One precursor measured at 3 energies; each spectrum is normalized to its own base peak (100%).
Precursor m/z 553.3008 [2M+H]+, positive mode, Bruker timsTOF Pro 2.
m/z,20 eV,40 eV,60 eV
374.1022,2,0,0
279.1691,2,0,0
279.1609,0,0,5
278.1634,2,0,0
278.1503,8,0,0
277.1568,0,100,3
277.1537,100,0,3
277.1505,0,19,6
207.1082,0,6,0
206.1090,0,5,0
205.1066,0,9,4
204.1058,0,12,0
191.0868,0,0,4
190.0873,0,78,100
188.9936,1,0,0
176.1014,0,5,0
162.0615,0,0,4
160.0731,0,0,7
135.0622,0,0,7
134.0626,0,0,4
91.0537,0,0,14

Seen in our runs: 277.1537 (C15H21N2O3+) tops the low-energy scan, 190.0873 (C11H12NO2+) tops the high-energy scan.
Annotated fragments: 277.1537 C15H21N2O3+, 190.0873 C11H12NO2+, 91.0537 C7H7+. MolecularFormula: C15H20N2O3. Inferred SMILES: CCC(=O)NCc1ccc(C(=O)N2CCOCC2)cc1.
